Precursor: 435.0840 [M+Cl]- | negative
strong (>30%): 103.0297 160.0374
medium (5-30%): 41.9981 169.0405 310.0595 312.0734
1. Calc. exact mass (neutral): 400.1147
2. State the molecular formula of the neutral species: C20H15F3N4O2
3. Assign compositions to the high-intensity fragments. 160.0374 C7H5F3N-; 103.0297 C6H3N2-; 41.9981 CNO-
4. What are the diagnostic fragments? 41.9981 = cyanate
5. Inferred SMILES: CC(=O)C1=C(C)N(c2cccc(C(F)(F)F)c2)C(=O)NC1c1ccc(C#N)nc1
6. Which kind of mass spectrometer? Orbitrap ID-X
7. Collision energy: NCE 60%
